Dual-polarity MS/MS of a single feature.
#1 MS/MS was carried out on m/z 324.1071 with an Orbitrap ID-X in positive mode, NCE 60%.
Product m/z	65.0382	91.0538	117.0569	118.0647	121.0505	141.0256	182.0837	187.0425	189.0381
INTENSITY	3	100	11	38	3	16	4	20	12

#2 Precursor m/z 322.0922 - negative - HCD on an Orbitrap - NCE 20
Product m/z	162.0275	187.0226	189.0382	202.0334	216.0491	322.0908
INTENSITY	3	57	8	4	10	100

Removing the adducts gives 323.0998 from 324.1071 as [M+H]+, 323.0995 from 322.0922 as [M-H]-.
Formula: C14H12F3N5O
Fragments: from the [M+H]+ precursor, 189.0381 C6H4F3N4+, 121.0505 C5H5N4+, 118.0647 C8H8N+, 91.0538 C7H7+
Smiles: OC(CNc1ccc2nnc(C(F)(F)F)n2n1)c1ccccc1
Name: 1-phenyl-2-{[3-(trifluoromethyl)-[1,2,4]triazolo[4,3-b]pyridazin-6-yl]amino}ethan-1-ol
